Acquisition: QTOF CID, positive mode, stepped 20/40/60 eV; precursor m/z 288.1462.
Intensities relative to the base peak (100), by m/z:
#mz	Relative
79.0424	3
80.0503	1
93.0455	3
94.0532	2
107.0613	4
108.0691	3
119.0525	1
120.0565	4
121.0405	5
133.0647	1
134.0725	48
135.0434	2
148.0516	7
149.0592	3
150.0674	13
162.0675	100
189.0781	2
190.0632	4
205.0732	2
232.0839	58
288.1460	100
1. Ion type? [M+H]+
2. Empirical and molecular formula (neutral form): C14H17N5O2
3. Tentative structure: CC(C)Cc1noc(Cn2c(=O)n(C)c3ccncc32)n1
4. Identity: 1-methyl-3-{[3-(2-methylpropyl)-1,2,4-oxadiazol-5-yl]methyl}-1H,2H,3H-imidazo[4,5-c]pyridin-2-one
